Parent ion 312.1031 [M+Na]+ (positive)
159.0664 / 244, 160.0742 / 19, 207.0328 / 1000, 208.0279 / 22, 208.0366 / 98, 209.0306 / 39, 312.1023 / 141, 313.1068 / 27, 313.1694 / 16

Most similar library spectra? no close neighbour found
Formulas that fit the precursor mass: C16H19NO2S (+0.8 ppm), C13H20FNO3S (-3.2 ppm), C11H19F4NOS (+5.3 ppm), C8H18ClF2N5O2 (+7.5 ppm), C12H19NO7 (-7.9 ppm); 27 CHNOPSFCl formulas within 10 ppm
Assigned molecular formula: C16H19NO2S
Product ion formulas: 209.0306 C13H7NS+, 207.0328 C8H10NNaO2S+, 159.0664 C8H10NNaO+
What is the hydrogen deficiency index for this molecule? 8
Structure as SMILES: CCOc1cccc(CS(=O)Cc2ccccc2C)n1
Instrument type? Bruker timsTOF Pro 2
Which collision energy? 20 eV
CCS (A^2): 170.7
